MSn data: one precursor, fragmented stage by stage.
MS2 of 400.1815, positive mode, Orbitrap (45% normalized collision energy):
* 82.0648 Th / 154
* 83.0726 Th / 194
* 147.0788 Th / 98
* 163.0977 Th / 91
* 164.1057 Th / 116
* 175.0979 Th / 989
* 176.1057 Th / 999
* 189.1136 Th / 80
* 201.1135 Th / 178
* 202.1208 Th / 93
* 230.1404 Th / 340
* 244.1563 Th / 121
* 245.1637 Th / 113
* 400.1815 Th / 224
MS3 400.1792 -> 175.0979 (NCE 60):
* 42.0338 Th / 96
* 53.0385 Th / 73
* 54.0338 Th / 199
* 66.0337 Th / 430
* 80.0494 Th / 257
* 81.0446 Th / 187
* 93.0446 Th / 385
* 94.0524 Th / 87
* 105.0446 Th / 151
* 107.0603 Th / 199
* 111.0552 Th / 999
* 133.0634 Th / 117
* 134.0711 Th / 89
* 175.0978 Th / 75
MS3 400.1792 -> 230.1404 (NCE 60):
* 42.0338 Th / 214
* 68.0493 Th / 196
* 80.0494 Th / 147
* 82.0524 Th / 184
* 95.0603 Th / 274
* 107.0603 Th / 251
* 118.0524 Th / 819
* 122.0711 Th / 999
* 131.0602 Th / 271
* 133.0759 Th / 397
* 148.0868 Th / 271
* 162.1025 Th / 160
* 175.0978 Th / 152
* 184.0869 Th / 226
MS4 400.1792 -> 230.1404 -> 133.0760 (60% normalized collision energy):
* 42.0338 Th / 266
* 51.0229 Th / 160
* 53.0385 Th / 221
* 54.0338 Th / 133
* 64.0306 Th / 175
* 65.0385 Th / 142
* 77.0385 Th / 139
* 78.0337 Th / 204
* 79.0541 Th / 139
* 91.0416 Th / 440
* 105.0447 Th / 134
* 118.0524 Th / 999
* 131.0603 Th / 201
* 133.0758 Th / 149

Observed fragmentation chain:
C20H26N5O2S+ -(C11H15NO2S)-> C9H11N4+
C20H26N5O2S+ -(C8H10O2S)-> C12H16N5+
Adduct: [M+H]+. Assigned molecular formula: C20H25N5O2S. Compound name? N-(1-{2,5-dimethylpyrazolo[1,5-a]pyrimidin-7-yl}pyrrolidin-3-yl)-N-methyl-1-phenylmethanesulfonamide. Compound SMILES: Cc1cc(N2CCC(N(C)S(=O)(=O)Cc3ccccc3)C2)n2nc(C)cc2n1.
